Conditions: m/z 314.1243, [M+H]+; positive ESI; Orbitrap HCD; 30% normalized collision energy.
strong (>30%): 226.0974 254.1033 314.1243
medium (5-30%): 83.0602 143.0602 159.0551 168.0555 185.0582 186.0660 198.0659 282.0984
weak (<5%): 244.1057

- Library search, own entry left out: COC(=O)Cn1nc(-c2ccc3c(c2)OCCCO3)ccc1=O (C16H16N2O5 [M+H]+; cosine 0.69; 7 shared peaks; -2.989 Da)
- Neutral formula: C15H15N5O3
- Which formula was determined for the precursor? C15H16N5O3+
- Assign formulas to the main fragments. 282.0984 C14H12N5O2+, 254.1033 C13H12N5O+
- Substructure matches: ester, methoxy, benzene ring, pyrimidine
- Give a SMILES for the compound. CCC(C(=O)OC)n1cnc2c(nnn2-c2ccccc2)c1=O
